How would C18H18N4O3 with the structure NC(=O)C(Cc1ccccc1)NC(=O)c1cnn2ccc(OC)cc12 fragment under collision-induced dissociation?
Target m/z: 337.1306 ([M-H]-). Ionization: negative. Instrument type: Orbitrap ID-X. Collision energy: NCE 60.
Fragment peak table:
strong (>30%): 132.0318 [C7H4N2O-]
medium (5-30%): 41.9979 [CNO-] 104.0371 [C6H4N2-] 147.0553 [C8H7N2O-]
